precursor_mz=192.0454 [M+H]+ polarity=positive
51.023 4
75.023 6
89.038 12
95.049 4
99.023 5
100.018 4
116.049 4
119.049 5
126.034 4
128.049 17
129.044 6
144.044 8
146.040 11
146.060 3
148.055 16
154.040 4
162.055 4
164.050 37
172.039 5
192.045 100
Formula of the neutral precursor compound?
C10H6FNO2
Loss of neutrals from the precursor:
CO (carbon monoxide) to 164.050, CO2 (carbon dioxide) to 148.055
Give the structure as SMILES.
O=C(O)c1cnc2c(F)cccc2c1
Which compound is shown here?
8-Fluoroquinoline-3-carboxylic acid
Instrument:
Orbitrap ID-X, MSn scans merged into one pseudo-MS2
CE:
NCE 20/40/45/60 merged
